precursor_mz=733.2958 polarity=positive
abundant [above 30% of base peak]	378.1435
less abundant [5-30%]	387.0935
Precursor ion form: [2M+Na]+
From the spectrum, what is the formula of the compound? C19H21N3O4
Annotated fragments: 378.1435 C19H21N3NaO4+
Calc. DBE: 11
MS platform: Bruker timsTOF Pro 2
Which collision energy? 40 eV
Collision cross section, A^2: 254.8
